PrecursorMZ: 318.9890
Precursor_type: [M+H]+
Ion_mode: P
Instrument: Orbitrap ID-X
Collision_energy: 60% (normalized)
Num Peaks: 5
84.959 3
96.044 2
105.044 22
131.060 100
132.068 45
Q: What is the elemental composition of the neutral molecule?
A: C14H11BrN2S
Q: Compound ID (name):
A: 4-bromophenyl imidazo[1,2-a]pyridin-2-ylmethyl sulfide
Q: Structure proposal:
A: Brc1ccc(SCc2cn3ccccc3n2)cc1
